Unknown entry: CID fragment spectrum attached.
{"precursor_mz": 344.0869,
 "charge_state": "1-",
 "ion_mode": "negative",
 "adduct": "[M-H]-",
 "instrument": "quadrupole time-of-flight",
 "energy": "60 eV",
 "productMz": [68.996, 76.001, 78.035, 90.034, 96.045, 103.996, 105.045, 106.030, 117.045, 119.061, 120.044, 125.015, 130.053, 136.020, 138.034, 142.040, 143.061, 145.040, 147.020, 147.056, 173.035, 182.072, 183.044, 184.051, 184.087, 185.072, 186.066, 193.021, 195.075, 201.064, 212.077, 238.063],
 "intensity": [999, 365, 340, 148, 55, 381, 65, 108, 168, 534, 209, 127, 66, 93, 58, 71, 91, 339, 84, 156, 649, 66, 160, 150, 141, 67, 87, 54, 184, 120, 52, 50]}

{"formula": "C14H14F3N3O4", "smiles": "O=C(O)c1ccc(C(=O)N2CCCC2C(=O)NCC(F)(F)F)nc1", "name": "6-{2-[(2,2,2-trifluoroethyl)carbamoyl]pyrrolidine-1-carbonyl}pyridine-3-carboxylic acid"}
